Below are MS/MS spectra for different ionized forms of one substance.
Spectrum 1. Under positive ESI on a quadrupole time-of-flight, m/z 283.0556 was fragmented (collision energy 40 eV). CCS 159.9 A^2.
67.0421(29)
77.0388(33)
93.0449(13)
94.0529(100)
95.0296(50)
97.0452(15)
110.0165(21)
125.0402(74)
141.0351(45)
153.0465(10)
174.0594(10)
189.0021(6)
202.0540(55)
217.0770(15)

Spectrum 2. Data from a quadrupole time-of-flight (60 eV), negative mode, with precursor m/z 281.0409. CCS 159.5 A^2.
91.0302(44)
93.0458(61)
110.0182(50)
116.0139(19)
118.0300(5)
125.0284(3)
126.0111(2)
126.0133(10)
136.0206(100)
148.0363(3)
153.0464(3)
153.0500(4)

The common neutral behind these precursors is 282.0483 from 283.0556 as [M+H]+; 282.0482 from 281.0409 as [M-H]-.
1. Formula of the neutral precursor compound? C12H11FN2O3S
2. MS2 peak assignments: from the [M-H]- precursor, 110.0182 C6H3FO-; 93.0458 C5H5N2-; 91.0302 C5H3N2-
3. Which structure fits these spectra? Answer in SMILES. COc1cc(S(=O)(=O)Nc2ccccn2)ccc1F
